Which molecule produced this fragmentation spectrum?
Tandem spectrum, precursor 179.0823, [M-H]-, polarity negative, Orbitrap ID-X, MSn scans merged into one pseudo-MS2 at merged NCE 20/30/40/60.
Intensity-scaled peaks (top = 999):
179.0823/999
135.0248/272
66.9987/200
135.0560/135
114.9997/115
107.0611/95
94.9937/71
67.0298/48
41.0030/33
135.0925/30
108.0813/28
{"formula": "C9H12N2O2", "smiles": "CC(C(=O)O)n1ccc(C2CC2)n1"}
